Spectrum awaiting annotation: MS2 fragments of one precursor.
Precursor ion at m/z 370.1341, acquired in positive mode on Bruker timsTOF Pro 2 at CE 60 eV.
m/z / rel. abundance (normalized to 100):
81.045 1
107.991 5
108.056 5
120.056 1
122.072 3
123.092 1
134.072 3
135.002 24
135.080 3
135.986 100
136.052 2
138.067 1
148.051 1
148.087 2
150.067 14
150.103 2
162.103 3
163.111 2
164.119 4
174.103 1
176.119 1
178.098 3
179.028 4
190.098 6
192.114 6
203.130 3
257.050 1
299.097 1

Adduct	[M+H]+
Formula	C18H19N5O2S
Smiles	N#Cc1ccsc1C(=O)N1CCOC(c2ccnc(N3CCCC3)n2)C1
